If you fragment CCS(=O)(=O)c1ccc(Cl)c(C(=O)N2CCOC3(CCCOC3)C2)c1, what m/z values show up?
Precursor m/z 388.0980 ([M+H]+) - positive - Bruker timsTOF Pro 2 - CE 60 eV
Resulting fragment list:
ms2 = [(75.025, 3), (77.039, 4, "C6H5+"), (79.055, 5, "C6H7+"), (97.065, 56, "C6H9O+"), (125.986, 4), (132.069, 5), (137.987, 97), (138.997, 3), (143.087, 2), (151.995, 2), (154.990, 2), (181.030, 3), (202.957, 100, "C7H4ClO3S+"), (230.989, 57, "C9H8ClO3S+"), (231.988, 2)]
